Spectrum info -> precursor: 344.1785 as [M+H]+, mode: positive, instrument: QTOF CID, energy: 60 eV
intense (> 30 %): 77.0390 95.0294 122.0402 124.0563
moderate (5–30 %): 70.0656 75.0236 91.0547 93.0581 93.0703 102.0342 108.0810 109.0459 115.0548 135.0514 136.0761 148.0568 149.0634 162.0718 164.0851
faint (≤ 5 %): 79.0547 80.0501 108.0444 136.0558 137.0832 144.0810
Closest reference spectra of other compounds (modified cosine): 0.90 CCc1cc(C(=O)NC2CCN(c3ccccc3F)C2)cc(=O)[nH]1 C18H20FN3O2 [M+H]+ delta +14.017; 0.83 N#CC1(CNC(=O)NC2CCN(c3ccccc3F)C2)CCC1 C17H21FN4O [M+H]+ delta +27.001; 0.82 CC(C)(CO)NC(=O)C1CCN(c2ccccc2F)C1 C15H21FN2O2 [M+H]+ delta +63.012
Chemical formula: C19H22FN3O2
Give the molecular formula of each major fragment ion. 162.0718 C10H9FN+, 148.0568 C9H7FN+, 124.0563 C7H7FN+, 122.0402 C7H5FN+, 109.0459 C7H6F+, 102.0342 C7H4N+, 95.0294 C6H4F+, 77.0390 C6H5+
Any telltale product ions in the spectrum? 109.0459 = fluorobenzyl, 77.0390 = phenyl, 70.0656 = pyrrolinium (proline/pyrrolidine immonium)
Can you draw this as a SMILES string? CCCc1cc(C(=O)NC2CCN(c3ccccc3F)C2)cc(=O)[nH]1
Identify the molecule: N-[1-(2-fluorophenyl)pyrrolidin-3-yl]-2-oxo-6-propyl-1,2-dihydropyridine-4-carboxamide
